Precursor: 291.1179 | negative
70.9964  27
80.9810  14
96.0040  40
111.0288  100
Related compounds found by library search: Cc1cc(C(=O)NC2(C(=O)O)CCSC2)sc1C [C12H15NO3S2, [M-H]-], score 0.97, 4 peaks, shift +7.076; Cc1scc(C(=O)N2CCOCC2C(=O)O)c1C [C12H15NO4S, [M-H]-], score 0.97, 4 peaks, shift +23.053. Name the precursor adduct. [M-H]-. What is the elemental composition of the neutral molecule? C15H20N2O2S. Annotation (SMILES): CCC(NC(=O)c1cc(C)c(C)s1)c1c(C)noc1C. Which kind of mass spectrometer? Bruker timsTOF Pro 2. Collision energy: 60 eV. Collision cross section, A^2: 175.5.
